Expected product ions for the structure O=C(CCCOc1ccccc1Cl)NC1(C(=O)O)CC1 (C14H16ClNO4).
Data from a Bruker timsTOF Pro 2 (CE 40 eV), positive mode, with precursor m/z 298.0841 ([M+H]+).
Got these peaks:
Small (below 5%): 170.080, 77.037
Medium (5-30%): 69.033, 141.010, 155.027, 96.081
Large (above 30% of base peak): 124.076, 82.028
Ion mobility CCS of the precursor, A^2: 165.4
